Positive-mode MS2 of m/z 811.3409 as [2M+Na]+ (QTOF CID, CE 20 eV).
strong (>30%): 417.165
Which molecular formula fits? C20H22N6O3
Index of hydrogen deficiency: 13
